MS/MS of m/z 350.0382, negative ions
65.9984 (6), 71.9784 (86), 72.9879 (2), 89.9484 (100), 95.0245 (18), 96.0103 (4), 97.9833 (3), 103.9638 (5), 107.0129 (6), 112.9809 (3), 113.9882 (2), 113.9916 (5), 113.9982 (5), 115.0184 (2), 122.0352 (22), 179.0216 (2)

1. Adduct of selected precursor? [M-H]-
2. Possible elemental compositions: C13H13N5O3S2 (-1.4 ppm), C16H6F5N3O (+6.8 ppm), C11H10FN9S2 (-8.5 ppm), C14H13ClF3NO4 (-8.7 ppm); 125 CHNOPSFCl formulas within 10 ppm
3. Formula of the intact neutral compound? C13H13N5O3S2
4. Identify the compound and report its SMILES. Cc1cc(NC(=O)CSc2nnc(NCc3ccco3)s2)on1
5. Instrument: Bruker timsTOF Pro 2
6. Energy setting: 60 eV
7. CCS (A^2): 252.3
